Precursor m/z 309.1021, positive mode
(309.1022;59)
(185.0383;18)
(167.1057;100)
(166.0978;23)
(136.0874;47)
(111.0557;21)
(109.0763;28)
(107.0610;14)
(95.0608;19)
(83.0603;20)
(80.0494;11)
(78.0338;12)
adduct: [M+H]+
formula: C13H16N4O3S
groups: sulfonamide, pyridine, morpholine, pyrazole
name: 2-(1-methyl-1H-pyrazol-4-yl)-4-(pyridine-3-sulfonyl)morpholine
smiles: Cn1cc(C2CN(S(=O)(=O)c3cccnc3)CCO2)cn1
instrument: Bruker timsTOF Pro 2
collision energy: 20/40/60 eV combined
ccs: 169.8
